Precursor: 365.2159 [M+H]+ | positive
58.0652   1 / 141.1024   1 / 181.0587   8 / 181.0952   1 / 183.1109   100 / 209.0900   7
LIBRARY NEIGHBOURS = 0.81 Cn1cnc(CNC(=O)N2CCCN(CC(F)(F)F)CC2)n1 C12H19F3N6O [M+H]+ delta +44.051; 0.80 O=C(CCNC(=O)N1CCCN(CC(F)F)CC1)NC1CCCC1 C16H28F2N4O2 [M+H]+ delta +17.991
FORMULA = C16H27F3N4O2
FRAGMENTS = 209.0900 C8H12F3N2O+; 183.1109 C7H14F3N2+; 181.0587 C6H8F3N2O+
SMILES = CC(=O)N1CCC(CNC(=O)N2CCCN(CC(F)(F)F)CC2)CC1
INSTRUMENT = Orbitrap ID-X
COLLISION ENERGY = NCE 30%
